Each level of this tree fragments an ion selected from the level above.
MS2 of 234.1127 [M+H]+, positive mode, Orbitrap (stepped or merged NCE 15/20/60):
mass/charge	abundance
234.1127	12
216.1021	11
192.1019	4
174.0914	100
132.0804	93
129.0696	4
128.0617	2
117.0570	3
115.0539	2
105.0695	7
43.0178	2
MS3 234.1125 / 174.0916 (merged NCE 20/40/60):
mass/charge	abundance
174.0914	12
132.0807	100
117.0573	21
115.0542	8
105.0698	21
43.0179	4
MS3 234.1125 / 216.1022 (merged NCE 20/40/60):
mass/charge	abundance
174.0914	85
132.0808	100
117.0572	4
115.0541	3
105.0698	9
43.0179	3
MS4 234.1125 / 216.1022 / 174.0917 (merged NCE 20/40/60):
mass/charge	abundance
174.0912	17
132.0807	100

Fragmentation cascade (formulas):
C13H16NO3+, minus C2H4O2 gives C11H12NO+
C13H16NO3+, minus H2O gives C13H14NO2+, minus C2H2O gives C11H12NO+
1. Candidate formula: C13H15NO3
2. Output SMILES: CC(=O)N1CCc2ccccc2C1CC(=O)O
